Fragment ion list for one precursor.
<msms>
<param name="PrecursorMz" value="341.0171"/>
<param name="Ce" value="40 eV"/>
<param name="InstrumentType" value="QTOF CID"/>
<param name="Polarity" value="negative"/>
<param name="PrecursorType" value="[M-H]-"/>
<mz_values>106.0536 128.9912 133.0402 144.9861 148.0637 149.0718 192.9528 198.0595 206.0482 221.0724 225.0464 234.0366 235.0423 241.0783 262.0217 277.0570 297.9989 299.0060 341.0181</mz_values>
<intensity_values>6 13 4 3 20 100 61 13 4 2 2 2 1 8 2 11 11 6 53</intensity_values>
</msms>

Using [M-H]-, the arithmetic 341.0171 + 1.0073 gives 342.0244 Da for M.
10 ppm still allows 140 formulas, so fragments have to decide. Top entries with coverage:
C14H12ClFN2O3S +0.8 ppm, 100%
C13H12FN2O4PS +1.3 ppm, 97%
C10H13F2N2O5PS -2.1 ppm, 97%
The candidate C14H12ClFN2O3S wins on explained fragment intensity; error +0.8 ppm, RDBE 9.
Candidate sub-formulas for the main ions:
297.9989 C12H8ClFN2O2S-, loss of C2H3O
192.9528 C6H3ClFO2S-, loss of C8H8N2O
149.0718 C8H9N2O-, loss of C6H2ClFO2S
148.0637 C8H8N2O-, loss of C6H3ClFO2S
128.9912 C6H3ClF-, loss of C8H8N2O3S
Substructure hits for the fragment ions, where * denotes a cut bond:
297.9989 *Nc1ccc(NS(=O)(=O)c2ccc(F)c(Cl)c2)cc1
192.9528 *S(=O)(=O)c1ccc(F)c(Cl)c1
149.0718 *Nc1ccc(NC(C)=O)cc1
148.0637 *Nc1ccc(NC(C)=O)cc1
Spectrum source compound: CC(=O)Nc1ccc(NS(=O)(=O)c2ccc(F)c(Cl)c2)cc1, C14H12ClFN2O3S.
